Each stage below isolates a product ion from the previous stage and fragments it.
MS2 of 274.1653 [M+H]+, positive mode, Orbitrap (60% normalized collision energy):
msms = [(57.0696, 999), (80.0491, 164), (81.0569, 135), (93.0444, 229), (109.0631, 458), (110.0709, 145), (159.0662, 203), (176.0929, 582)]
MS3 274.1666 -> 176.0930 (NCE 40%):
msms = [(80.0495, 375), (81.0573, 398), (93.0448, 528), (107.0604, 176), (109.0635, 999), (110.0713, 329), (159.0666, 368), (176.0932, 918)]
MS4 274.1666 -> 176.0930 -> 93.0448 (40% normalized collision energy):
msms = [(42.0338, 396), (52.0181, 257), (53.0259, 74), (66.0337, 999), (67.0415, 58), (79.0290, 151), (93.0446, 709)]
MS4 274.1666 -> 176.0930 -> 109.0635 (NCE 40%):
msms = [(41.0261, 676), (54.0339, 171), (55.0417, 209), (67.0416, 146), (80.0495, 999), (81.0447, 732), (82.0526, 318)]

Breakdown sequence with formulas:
C14H20N5O+ -(C6H10O)-> C8H10N5+ -(C3H5N3)-> C5H5N2+
1. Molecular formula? C14H19N5O
2. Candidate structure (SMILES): Cc1ccc(-n2nccc2NC(=O)CC(C)(C)C)nn1
